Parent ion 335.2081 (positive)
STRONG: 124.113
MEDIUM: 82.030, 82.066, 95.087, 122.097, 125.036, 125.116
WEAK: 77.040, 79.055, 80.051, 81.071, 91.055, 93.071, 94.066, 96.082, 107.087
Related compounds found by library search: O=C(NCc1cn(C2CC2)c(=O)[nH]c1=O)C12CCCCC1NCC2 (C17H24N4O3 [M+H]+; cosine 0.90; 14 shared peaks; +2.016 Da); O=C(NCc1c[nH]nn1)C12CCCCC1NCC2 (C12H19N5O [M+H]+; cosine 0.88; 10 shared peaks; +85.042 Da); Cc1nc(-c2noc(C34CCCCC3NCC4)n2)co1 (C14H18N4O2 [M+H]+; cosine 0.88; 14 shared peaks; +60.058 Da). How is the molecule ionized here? [M+H]+. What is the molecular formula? C17H26N4O3. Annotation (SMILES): C1CNC2CCCCC12C(=O)NCc1cn(C(C)C)c(=O)[nH]c1=O. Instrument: Bruker timsTOF Pro 2. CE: 60 eV. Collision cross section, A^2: 187.3.
